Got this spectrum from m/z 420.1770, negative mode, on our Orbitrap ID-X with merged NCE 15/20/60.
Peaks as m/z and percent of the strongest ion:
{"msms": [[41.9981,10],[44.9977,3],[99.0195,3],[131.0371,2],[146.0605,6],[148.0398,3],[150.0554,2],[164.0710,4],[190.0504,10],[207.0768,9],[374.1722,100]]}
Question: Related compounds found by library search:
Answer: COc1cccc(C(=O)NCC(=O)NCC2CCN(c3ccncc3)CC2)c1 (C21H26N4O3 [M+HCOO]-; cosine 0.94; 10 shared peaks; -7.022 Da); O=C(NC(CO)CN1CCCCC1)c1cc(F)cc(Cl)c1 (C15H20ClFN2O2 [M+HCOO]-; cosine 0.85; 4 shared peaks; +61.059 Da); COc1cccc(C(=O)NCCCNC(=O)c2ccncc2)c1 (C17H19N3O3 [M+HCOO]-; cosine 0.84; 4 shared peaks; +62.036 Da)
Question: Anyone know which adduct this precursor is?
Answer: [M+HCOO]-
Question: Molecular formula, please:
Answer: C19H25N3O5
Question: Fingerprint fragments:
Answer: 41.9981 = cyanate
Question: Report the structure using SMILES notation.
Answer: COc1cccc(C(=O)NCC(=O)NC2CCC(=O)NC2C2CCCO2)c1
